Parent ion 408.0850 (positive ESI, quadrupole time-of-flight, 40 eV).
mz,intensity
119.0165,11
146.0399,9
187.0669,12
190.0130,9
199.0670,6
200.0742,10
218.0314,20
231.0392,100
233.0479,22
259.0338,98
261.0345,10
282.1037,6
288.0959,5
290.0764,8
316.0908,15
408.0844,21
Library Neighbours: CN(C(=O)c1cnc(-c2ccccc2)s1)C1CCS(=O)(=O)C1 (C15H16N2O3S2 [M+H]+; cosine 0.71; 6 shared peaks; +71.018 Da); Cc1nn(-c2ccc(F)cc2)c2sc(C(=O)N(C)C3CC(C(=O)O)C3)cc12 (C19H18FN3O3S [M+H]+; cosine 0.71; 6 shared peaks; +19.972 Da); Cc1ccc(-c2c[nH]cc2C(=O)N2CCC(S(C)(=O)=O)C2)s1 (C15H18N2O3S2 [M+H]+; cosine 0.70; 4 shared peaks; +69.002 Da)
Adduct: [M+H]+
Formula: C18H18FN3O3S2
Fragments: 316.0908 C16H15FN3OS+, 290.0764 C14H13FN3OS+, 259.0338 C13H8FN2OS+, 231.0392 C12H8FN2S+, 119.0165 C4H7O2S+
Groups: amide; sulfone; benzene ring; thiophene; pyrazole; aryl fluoride
Name: N-(1,1-dioxo-1lambda6-thiolan-3-yl)-1-(4-fluorophenyl)-N,3-dimethyl-1H-thieno[2,3-c]pyrazole-5-carboxamide
Smiles: Cc1nn(-c2ccc(F)cc2)c2sc(C(=O)N(C)C3CCS(=O)(=O)C3)cc12
